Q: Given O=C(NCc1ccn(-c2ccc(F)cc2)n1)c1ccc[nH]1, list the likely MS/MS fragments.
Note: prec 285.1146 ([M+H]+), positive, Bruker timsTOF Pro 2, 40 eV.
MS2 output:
tall (above 30% of base peak) at m/z 175.067 [C10H8FN2+].
medium (5-30%) at m/z 94.029 [C5H4NO+] 135.049 148.057.
short (below 5%) at m/z 122.041 128.050 [C9H6N+] 134.041 174.058 [C10H7FN2+].
